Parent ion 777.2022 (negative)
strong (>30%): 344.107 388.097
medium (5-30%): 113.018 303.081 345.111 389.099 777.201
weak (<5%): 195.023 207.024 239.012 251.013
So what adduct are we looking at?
[2M-H]-
Formula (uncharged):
C18H19N3O5S
Record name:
2-({[1-(2-methoxy-5-methylphenyl)-5-oxopyrrolidin-3-yl]formamido}methyl)-1,3-thiazole-4-carboxylic acid
Assigned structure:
COc1ccc(C)cc1N1CC(C(=O)NCc2nc(C(=O)O)cs2)CC1=O
Instrument:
Bruker timsTOF Pro 2
Energy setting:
20/40/60 eV combined
CCS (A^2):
268.3
